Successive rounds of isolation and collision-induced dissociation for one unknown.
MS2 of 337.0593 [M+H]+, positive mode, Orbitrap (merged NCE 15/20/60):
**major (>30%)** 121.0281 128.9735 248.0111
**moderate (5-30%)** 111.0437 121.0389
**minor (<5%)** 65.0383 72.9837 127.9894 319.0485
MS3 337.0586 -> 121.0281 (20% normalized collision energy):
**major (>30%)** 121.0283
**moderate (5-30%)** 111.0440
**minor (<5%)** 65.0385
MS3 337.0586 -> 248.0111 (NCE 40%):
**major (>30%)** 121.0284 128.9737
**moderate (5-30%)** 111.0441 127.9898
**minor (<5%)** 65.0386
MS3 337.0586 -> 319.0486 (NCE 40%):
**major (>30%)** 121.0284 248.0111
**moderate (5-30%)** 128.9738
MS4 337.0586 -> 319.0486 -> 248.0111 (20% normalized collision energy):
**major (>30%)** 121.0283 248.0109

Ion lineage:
C15H14ClN2O5+ -(C3H7NO2)-> C12H7ClNO3+
C15H14ClN2O5+ -(H2O)-> C15H12ClN2O4+ -(C3H5NO)-> C12H7ClNO3+
FORMULA: C15H13ClN2O5
SMILES: O=C(O)CCNC(=O)c1ccc(NC(=O)c2ccc(Cl)o2)cc1
